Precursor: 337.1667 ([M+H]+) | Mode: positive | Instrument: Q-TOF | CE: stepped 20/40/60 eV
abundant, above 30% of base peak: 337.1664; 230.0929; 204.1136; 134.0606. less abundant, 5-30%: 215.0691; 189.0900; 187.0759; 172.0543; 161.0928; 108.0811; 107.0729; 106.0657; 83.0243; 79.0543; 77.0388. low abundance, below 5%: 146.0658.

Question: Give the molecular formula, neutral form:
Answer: C19H20N4O2
Question: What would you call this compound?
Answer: N-[3-(3-methoxyphenyl)-1-methyl-1H-pyrazol-5-yl]-2-(3-methylpyridin-4-yl)acetamide
Question: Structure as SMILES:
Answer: COc1cccc(-c2cc(NC(=O)Cc3ccncc3C)n(C)n2)c1
